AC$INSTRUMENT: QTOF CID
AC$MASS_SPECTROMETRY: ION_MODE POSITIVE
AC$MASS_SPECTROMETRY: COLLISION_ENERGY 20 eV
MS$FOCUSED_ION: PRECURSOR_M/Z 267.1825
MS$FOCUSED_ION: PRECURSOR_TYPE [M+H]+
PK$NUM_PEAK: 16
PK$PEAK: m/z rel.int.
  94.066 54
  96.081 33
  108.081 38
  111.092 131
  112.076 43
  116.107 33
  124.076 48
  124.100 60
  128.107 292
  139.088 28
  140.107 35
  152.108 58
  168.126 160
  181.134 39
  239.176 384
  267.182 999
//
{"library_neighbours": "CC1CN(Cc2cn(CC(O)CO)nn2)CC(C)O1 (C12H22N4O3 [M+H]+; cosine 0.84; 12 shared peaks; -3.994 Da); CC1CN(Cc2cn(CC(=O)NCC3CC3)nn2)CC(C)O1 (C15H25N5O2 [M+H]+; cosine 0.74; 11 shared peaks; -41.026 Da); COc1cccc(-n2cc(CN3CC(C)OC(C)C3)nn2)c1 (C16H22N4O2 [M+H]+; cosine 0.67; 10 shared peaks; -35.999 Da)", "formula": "C13H22N4O2", "fragments": "128.107 C7H14NO+; 112.076 C6H10NO+; 108.081 C7H10N+; 96.081 C6H10N+; 94.066 C6H8N+", "smiles": "CC1CN(Cc2cn(C3CCOC3)nn2)CC(C)O1"}
